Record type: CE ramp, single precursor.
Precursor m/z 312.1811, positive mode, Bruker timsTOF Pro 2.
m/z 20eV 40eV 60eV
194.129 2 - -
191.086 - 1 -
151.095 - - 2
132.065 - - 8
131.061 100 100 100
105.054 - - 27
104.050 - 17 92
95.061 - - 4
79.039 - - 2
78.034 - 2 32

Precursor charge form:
[M+H]+
Annotated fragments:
131.061 C8H7N2+, 104.050 C7H6N+, 78.034 C5H4N+
What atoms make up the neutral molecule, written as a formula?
C17H21N5O
Which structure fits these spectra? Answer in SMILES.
CCn1ccnc1C1OCCC1NCc1cnn2ccccc12
